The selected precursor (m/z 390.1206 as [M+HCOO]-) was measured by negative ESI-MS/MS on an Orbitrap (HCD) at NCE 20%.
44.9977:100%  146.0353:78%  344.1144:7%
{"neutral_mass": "345.1226", "formula": "C19H15N5O2", "fragments": "344.1144 C19H14N5O2-; 146.0353 C7H4N3O-", "smiles": "O=C(NCCn1nnc2ccccc2c1=O)c1ccc2ncccc2c1"}
